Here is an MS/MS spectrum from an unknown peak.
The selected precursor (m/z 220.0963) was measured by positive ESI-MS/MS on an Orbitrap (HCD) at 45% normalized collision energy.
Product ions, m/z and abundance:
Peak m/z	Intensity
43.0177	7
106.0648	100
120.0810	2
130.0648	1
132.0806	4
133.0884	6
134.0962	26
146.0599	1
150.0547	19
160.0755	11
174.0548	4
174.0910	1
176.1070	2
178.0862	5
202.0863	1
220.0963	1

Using [M+H]+, the arithmetic 220.0963 - 1.0073 gives 219.0890 Da for M.
At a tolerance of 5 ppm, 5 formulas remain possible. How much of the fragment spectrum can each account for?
C10H15F2NS -1.4 ppm, 69%
C7H14ClN5O +1.5 ppm, 9%
C6H14N5O2P +2.3 ppm, 45%
C12H13NO3 -2.4 ppm, 99%
C7H13F4NO2 +3.6 ppm, 0%
Anyone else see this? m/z 150.0547 fits C8H8NO2+ from C12H13NO3 but nothing from C10H15F2NS.
The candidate C12H13NO3 wins on explained fragment intensity; error -2.4 ppm, RDBE 7.
What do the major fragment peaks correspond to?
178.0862 C10H12NO2+, loss of ketene (C2H2O)
160.0755 C10H10NO+, loss of C2H4O2
150.0547 C8H8NO2+, loss of C4H6O
134.0962 C9H12N+, loss of C3H2O3
133.0884 C9H11N+, loss of C3H3O3
106.0648 C7H8N+, loss of C5H6O3
43.0177 C2H3O+, loss of C10H11NO2
Here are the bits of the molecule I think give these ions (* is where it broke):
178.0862 *N1CCCc2cc(C(=O)O)ccc21
134.0962 *c1ccc2c(c1)CCCN2*
133.0884 *c1ccc2c(c1)CCCN2*
Formula C12H13NO3 - structure CC(=O)N1CCCc2cc(C(=O)O)ccc21.
